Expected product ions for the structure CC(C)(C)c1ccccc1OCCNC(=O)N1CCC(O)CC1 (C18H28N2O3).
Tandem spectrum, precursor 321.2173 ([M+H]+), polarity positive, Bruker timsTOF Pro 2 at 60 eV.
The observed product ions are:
<pre>
84.0808 : 1.000 "C5H10N+"
171.1137 : 0.740 "C8H15N2O2+"
99.0558 : 0.567 "C4H7N2O+"
125.0707 : 0.207 "C6H9N2O+"
153.1027 : 0.179 "C8H13N2O+"
82.0652 : 0.114 "C5H8N+"
67.0542 : 0.112 "C5H7+"
128.0712 : 0.103 "C6H10NO2+"
82.0287 : 0.088 "C4H4NO+"
110.0603 : 0.063 "C6H8NO+"
85.0645 : 0.057 "C5H9O+"
92.0502 : 0.054 "C6H6N+"
70.0286 : 0.050 "C3H4NO+"
100.0400 : 0.044 "C4H6NO2+"
65.0389 : 0.036 "C5H5+"
109.0755 : 0.035 "C6H9N2+"
</pre>
